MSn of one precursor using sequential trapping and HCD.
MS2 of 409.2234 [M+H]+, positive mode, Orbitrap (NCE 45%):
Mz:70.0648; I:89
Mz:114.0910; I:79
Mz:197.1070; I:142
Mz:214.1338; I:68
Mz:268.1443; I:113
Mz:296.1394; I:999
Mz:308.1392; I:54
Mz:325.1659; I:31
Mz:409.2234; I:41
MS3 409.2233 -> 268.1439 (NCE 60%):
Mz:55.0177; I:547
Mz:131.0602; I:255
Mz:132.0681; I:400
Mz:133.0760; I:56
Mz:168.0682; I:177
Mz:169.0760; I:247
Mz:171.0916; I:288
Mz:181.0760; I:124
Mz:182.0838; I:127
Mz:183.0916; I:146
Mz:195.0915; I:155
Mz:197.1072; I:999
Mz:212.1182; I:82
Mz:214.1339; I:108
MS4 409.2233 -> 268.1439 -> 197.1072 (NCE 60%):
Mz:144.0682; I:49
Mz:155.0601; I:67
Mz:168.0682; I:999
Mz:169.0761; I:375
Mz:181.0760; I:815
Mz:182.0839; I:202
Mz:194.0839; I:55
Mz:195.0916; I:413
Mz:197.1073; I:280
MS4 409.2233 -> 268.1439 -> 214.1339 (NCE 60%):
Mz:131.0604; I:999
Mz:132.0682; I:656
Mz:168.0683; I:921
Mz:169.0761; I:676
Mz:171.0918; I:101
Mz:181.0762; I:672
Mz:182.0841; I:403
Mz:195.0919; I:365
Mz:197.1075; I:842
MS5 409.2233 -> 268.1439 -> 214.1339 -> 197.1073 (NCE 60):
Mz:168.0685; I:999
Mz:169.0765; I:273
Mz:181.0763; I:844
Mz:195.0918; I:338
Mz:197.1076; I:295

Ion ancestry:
C23H29N4O3+ -(C7H11NO2)-> C16H18N3O+ -(C3H5NO)-> C13H13N2+
C23H29N4O3+ -(C7H11NO2)-> C16H18N3O+ -(C3H2O)-> C13H16N3+ -(H3N)-> C13H13N2+
- Candidate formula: C23H28N4O3
- Structure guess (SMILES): C1COCCC1N1CC(C(=O)N2CCC(c3ccc4cccnc4n3)CC2)CC1=O
